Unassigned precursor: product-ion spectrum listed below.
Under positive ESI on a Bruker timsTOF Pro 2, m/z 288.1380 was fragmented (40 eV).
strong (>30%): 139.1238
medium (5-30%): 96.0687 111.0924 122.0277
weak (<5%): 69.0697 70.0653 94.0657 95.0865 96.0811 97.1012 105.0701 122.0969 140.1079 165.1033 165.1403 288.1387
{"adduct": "[M+H]+", "formula": "C12H21N3O3S", "smiles": "CC(NS(C)(=O)=O)c1nc(C(C)(C)C2CCC2)no1", "name": "N-{1-[3-(2-cyclobutylpropan-2-yl)-1,2,4-oxadiazol-5-yl]ethyl}methanesulfonamide"}
